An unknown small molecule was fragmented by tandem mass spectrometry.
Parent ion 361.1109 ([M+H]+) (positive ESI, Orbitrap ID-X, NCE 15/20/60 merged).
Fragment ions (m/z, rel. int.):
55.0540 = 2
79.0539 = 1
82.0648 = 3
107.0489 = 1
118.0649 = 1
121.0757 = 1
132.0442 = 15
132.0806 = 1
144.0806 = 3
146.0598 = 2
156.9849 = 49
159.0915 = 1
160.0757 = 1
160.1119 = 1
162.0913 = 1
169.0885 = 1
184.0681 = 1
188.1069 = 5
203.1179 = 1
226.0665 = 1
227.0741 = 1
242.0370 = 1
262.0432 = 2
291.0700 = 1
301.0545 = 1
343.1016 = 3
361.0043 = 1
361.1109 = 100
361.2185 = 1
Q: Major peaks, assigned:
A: 188.1069 C12H14NO+; 156.9849 C7H3ClFO+; 144.0806 C10H10N+; 132.0442 C8H6NO+
Q: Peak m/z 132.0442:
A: C8H6NO+
Q: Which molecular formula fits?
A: C19H18ClFN2O2
Q: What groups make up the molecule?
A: amide, lactam, benzene ring, aryl fluoride, aryl chloride
Q: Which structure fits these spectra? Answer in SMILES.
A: Cc1cc(NC(=O)c2c(F)cccc2Cl)ccc1N1CCCCC1=O
